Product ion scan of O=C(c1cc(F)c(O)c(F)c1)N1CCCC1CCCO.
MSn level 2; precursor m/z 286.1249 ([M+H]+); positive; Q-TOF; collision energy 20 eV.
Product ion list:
{"mz": [286.125, 157.010, 268.115, 130.123, 112.112, 95.086, 174.036, 186.036, 113.096, 226.068, 70.065, 256.114],
 "intensity": [999, 709, 562, 189, 165, 157, 141, 117, 70, 65, 62, 40],
 "annotation": ["C14H18F2NO3+", "C7H3F2O2+", "C14H16F2NO2+", "C7H16NO+", "C7H14N+", "C7H11+", "C7H6F2NO2+", "C8H6F2NO2+", "C7H13O+", "C11H10F2NO2+", "C4H8N+", "C13H16F2NO2+"]}
